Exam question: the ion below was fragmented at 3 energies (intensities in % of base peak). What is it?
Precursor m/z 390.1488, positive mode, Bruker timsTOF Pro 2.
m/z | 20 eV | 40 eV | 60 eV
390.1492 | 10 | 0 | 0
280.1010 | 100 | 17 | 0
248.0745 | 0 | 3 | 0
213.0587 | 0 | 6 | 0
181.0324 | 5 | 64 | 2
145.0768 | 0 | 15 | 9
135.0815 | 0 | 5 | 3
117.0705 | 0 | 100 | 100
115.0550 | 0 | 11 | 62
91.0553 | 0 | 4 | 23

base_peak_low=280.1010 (C14H18NO3S+); base_peak_high=117.0705 (C9H9+)
Q: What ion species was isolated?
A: [M+H]+
Q: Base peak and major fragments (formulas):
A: 280.1010 C14H18NO3S+, 181.0324 C9H9O2S+, 145.0768 C9H9N2+, 117.0705 C9H9+, 115.0550 C9H7+, 91.0553 C7H7+
Q: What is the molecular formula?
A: C19H23N3O4S
Q: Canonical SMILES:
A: COC1CC(c2nc(C3CC3)no2)N(S(=O)(=O)c2ccc3c(c2)CCC3)C1
